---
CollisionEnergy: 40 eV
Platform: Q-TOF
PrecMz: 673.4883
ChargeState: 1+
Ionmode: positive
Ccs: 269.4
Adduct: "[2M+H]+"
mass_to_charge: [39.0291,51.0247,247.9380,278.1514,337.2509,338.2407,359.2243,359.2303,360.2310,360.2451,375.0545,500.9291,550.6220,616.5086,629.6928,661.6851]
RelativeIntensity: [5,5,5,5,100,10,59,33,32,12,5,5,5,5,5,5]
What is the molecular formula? C19H32N2O3. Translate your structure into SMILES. CC1(C(=O)NCC2(CNC(=O)C3(C)CCC3)CCOCC2)CCC1.
